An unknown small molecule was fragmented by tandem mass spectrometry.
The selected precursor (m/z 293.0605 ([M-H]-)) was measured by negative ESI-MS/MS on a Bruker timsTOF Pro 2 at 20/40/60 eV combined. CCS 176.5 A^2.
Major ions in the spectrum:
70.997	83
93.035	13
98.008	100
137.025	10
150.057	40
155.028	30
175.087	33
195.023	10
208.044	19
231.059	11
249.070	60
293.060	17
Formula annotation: C13H14N2O4S. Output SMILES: Cc1ncsc1C(=O)N(C)Cc1cc(C(=O)O)c(C)o1.
